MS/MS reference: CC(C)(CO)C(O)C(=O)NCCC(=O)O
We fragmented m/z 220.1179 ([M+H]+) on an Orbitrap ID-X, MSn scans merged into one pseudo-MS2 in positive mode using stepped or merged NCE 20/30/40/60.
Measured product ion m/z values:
strong (>30%): 90.0547 [C3H8NO2+] 202.1074 [C9H16NO4+] 220.1181 [C9H18NO5+]
medium (5-30%): 43.0178 [C2H3O+] 57.0697 [C4H9+] 67.0540 [C5H7+] 70.0285 [C3H4NO+] 72.0442 [C3H6NO+] 74.0235 [C2H4NO2+] 85.0645 [C5H9O+] 95.0490 [C6H7O+] 98.0235 [C4H4NO2+] 116.0341 [C4H6NO3+] 124.0755 [C7H10NO+] 142.0862 [C7H12NO2+] 184.0968 [C9H14NO3+]
